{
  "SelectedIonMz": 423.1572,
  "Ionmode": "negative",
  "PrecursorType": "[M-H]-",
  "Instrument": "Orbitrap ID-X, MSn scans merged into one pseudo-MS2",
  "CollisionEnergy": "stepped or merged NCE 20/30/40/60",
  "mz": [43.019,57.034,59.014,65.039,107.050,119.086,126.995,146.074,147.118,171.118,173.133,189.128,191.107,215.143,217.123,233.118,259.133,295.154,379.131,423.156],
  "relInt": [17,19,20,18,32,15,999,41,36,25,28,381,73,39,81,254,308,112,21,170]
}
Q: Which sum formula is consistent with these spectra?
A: C22H29ClO6
Q: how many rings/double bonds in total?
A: 8
Q: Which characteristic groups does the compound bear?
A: carboxylic acid, alcohol, benzene ring, aryl chloride
Q: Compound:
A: cloprostenol
Q: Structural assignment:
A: O=C(O)CCCC=CCC1C(O)CC(O)C1C=CC(O)COc1cccc(Cl)c1
